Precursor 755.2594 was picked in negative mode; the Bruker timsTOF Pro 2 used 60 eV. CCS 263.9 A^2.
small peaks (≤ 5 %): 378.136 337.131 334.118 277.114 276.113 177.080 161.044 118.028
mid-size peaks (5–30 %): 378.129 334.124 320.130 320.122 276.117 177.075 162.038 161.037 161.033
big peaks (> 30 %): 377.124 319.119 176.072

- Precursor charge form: [2M-H]-
- Uncharged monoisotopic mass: 378.1328
- Neutral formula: C20H18N4O4
- Report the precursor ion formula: C40H35N8O8-
- What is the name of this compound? N-[3-(1,3,4-oxadiazol-2-yl)phenyl]-2-[4-(2-oxopyrrolidin-1-yl)phenoxy]acetamide
- Molecular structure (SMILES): c1nnc(-c2cccc(NC(=O)COc3ccc(N4CCCC4=O)cc3)c2)o1
